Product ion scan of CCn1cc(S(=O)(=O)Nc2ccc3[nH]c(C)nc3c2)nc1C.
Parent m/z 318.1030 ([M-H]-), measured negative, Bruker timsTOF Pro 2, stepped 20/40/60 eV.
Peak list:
m/z,RA %
63.965,4
109.077,41
173.039,100
318.102,10
Ion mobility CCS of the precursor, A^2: 165.2
